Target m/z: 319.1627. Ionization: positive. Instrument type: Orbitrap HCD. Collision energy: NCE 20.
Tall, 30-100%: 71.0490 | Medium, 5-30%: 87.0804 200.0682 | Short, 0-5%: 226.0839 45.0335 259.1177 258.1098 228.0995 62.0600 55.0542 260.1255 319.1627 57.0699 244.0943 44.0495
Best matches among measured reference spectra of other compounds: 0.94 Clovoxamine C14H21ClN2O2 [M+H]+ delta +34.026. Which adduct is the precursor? [M+H]+. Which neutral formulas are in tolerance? C15H21F3N2O2 (-0.3 ppm), C10H22ClF3N6 (+2.4 ppm), C10H19FN8O3 (-3.1 ppm); 17 CHNOPSFCl formulas within 5 ppm. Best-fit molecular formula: C15H21F3N2O2. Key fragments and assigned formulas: 200.0682 C10H9F3N+, 87.0804 C5H11O+, 71.0490 C4H7O+. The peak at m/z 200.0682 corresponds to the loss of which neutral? C5H13NO2. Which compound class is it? Benzenoids > Benzene and substituted derivatives > Trifluoromethylbenzenes. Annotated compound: fluvoxamine. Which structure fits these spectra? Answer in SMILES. COCCCCC(=NOCCN)c1ccc(C(F)(F)F)cc1.
